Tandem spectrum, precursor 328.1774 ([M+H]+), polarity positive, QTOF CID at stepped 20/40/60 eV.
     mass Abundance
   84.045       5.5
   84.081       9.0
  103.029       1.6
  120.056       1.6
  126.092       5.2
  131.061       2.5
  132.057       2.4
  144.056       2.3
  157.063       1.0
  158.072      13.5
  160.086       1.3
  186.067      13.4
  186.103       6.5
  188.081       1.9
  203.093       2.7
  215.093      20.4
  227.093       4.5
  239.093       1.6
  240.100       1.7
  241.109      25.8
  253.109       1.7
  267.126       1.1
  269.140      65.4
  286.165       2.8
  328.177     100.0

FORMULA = C17H21N5O2
SMILES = c1(=O)cc(C)nc(-c2ccc(N3CCCC(NC(C)=O)C3)nc2)[nH]1
